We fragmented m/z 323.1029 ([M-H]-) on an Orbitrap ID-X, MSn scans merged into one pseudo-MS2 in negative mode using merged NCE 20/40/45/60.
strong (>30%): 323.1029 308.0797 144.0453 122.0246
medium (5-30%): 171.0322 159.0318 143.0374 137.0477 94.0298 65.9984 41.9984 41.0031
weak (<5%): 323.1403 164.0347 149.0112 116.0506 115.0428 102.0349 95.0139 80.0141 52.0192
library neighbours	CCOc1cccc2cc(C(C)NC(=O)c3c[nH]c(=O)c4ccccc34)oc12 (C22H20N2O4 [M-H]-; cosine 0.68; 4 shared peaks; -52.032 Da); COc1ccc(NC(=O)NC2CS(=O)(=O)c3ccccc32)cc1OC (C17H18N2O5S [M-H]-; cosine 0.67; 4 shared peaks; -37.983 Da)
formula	C18H16N2O4
precursor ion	C18H15N2O4-
fragments	308.0797 C17H12N2O4-; 171.0322 C10H5NO2-; 144.0453 C9H6NO-; 143.0374 C9H5NO-; 137.0477 C7H7NO2-; 115.0428 C8H5N-; 41.9984 CNO-
smiles	COc1ccc(NC(=O)c2c[nH]c3ccccc3c2=O)c(OC)c1
